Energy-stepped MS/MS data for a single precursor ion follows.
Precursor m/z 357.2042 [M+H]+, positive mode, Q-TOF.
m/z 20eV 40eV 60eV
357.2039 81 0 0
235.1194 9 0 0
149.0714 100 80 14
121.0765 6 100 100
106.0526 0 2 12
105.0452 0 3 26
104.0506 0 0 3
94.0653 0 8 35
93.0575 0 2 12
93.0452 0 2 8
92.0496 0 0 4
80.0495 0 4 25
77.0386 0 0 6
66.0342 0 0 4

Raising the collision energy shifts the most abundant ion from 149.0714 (C8H9N2O+) to 121.0765 (C7H9N2+).
Question: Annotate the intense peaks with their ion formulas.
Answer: 149.0714 C8H9N2O+; 121.0765 C7H9N2+; 106.0526 C6H6N2+; 105.0452 C6H5N2+; 93.0575 C6H7N+; 80.0495 C5H6N+
Question: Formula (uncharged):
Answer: C18H24N6O2
Question: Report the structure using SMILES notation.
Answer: CN(C)c1nc(O)cc(C2CCN(C(=O)c3cnn(C)c3C3CC3)C2)n1
